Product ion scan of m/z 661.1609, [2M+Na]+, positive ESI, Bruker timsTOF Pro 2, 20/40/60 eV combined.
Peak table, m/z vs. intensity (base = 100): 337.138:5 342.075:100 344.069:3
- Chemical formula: C14H16F3NO2S
